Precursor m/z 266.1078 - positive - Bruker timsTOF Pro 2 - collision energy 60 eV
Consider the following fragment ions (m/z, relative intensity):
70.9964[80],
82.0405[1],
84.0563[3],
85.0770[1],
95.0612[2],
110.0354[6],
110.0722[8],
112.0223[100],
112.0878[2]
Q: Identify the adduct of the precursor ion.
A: [M+H]+
Q: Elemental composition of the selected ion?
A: C11H16N5OS+
Q: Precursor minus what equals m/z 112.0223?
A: C6H10N4O
Q: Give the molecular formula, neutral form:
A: C11H15N5OS
Q: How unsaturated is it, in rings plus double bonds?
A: 7
Q: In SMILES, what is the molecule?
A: n1c(CNC(=O)Nc2cnn(CC)c2)csc1C
